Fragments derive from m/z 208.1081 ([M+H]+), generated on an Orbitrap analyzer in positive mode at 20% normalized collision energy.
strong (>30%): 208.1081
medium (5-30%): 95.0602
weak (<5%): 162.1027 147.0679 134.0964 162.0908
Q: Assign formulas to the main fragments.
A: 162.1027 C9H12N3+
Q: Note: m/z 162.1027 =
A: C9H12N3+
Q: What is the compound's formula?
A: C10H13N3O2
Q: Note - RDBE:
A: 6
Q: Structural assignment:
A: CN(C)c1cc(C(=O)O)nnc1C1CC1
